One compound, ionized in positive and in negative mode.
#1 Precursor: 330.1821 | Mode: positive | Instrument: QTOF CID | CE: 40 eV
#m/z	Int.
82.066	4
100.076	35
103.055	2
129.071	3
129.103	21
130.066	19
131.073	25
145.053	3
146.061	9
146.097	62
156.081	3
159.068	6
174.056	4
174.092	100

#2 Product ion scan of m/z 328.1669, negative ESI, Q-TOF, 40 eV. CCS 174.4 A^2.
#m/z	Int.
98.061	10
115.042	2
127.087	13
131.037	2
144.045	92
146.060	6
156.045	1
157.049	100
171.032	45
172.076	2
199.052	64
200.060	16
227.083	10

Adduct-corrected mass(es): 329.1748 from 330.1821 as [M+H]+; 329.1742 from 328.1669 as [M-H]-.
{"formula": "C18H23N3O3", "fragments": "from the [M+H]+ precursor, 174.092 C11H12NO+; 146.097 C10H12N+; 131.073 C9H9N+; 129.103 C6H13N2O+; 100.076 C5H10NO+", "smiles": "CCNC(=O)C1CN(C(=O)Cc2c[nH]c3cccc(OCC)c23)C1"}
